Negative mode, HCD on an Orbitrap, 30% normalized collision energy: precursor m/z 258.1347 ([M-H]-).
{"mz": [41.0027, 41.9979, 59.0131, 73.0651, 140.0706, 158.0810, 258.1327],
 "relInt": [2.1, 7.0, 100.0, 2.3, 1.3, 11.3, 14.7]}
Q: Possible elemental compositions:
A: C12H21NO5 (0.0 ppm), C8H17F4N5 (-0.1 ppm), C13H25NS2 (-3.3 ppm)
Q: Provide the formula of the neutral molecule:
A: C12H21NO5
Q: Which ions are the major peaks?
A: 41.9979 CNO-
Q: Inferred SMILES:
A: C(C(=O)O)C1(O)CCN(C(=O)OC(C)(C)C)CC1
